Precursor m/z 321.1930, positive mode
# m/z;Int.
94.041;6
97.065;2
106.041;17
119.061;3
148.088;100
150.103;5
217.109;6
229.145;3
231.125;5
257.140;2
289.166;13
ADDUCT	[M+H]+
NEUTRAL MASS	320.1848
FORMULA	C16H24N4O3
NEUTRAL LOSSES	CH4O (methanol) to 289.166
SMILES	COCC1CC(OC)CN1C(=O)c1ccnc(N2CCCC2)n1
NAME	4-[(2S,4S)-4-methoxy-2-(methoxymethyl)pyrrolidine-1-carbonyl]-2-(pyrrolidin-1-yl)pyrimidine
INSTRUMENT	Bruker timsTOF Pro 2
COLLISION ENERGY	40 eV
CCS	178.7
